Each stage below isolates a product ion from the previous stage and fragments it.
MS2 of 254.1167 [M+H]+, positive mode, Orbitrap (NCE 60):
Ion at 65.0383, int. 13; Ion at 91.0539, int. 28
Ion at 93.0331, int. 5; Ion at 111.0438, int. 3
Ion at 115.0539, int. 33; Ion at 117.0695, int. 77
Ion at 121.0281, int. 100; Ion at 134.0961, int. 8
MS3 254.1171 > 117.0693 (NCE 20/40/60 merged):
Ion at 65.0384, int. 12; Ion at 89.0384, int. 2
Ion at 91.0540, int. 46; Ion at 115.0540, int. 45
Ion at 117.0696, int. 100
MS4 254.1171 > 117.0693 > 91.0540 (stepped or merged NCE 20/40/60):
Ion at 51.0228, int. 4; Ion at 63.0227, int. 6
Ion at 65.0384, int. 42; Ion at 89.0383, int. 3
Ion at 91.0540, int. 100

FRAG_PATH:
C16H16NO2+ -(C7H7NO2)-> C9H9+ -(C2H2)-> C7H7+
1. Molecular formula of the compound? C16H15NO2
2. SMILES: c1cccc(CC2COC(c3ccccc3O)=N2)c1
